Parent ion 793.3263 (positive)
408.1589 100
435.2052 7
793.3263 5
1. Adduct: [2M+Na]+
2. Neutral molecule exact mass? 385.1689
3. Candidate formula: C22H24FNO4
4. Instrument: Bruker timsTOF Pro 2
5. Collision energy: 20 eV
6. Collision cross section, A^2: 282.0
